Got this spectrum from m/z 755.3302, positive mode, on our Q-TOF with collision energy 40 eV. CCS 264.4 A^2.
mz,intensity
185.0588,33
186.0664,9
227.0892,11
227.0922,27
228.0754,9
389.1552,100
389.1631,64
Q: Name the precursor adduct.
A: [2M+Na]+
Q: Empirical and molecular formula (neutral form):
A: C20H22N4O3
Q: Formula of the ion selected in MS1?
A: C40H44N8NaO6+
Q: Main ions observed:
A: 227.0922 C12H11N4O+; 186.0664 C10H8N3O+
Q: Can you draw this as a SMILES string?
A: CCC(NC(=O)c1cc(C)nc2c1c(C)nn2C)(C(=O)O)c1ccccc1
